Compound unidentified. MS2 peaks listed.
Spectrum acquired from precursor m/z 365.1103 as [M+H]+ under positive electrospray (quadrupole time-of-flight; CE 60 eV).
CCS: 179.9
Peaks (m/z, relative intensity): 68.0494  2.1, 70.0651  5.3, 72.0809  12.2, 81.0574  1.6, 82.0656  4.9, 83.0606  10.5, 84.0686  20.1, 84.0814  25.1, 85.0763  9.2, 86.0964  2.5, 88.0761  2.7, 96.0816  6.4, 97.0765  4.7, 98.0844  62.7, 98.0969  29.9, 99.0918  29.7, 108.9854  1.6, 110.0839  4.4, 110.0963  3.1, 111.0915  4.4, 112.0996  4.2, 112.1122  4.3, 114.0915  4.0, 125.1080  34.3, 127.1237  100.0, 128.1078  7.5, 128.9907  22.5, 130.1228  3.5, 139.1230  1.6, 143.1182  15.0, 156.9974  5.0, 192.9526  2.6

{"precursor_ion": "C15H23ClFN2O3S+", "fragments": "127.1237 C7H15N2+; 125.1080 C7H13N2+; 99.0918 C5H11N2+; 98.0969 C6H12N+; 98.0844 C5H10N2+", "formula": "C15H22ClFN2O3S", "smiles": "N1(S(=O)(=O)c2cc(F)ccc2Cl)CCN(CC(C)O)C(CC)C1"}
